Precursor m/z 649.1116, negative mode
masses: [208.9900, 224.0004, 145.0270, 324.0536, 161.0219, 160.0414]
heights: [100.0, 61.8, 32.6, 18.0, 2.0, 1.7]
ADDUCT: [2M-H]-
NEUTRAL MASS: 325.0596
FORMULA: C12H14F3NO4S
FRAGMENTS: 145.0270 C7H4F3-
SMILES: CC(C)C(NS(=O)(=O)c1cccc(C(F)(F)F)c1)C(=O)O
INSTRUMENT: Bruker timsTOF Pro 2
COLLISION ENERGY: 60 eV
CCS: 227.0
